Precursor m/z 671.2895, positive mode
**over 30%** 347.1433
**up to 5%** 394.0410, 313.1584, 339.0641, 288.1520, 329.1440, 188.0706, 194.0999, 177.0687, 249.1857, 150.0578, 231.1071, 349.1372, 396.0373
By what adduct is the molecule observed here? [2M+Na]+
Deduce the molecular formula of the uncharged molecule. C16H24N2O3S
What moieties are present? sulfone; urea; benzene ring
Structure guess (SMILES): C1CC(CNC(=O)NCC(C)c2cccc(C)c2)S(=O)(=O)C1
MS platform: Bruker timsTOF Pro 2
Energy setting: 40 eV
CCS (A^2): 251.9
